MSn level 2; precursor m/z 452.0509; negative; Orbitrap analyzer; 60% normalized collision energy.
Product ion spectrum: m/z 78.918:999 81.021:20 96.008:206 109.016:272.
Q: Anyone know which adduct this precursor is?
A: [M-H]-
Q: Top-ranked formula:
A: C23H20BrNO4
Q: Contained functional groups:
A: carboxylic acid, imide, benzene ring
Q: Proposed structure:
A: c1cccc2c1C1(Br)c3ccccc3C2C2C(=O)N(C(C(=O)O)C(C)C)C(=O)C21
